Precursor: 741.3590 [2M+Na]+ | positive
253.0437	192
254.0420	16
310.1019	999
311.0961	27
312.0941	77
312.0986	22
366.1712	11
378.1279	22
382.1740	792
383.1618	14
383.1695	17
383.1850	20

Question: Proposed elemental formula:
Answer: C19H25N3O4
Question: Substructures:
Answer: amide; morpholine; pyrrolidine
Question: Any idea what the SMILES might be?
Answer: o1cnc(C(=O)N2CCC3(C2)CN(C(=O)C2C4CCCC42)CCO3)c1C
Question: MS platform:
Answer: Bruker timsTOF Pro 2
Question: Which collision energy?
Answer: 60 eV
Question: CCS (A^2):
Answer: 261.9
